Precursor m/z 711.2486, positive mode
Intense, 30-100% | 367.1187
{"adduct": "[2M+Na]+", "formula": "C17H17FN4O3", "instrument": "Bruker timsTOF Pro 2", "collision_energy": "20/40/60 eV combined", "ccs": "271.6"}
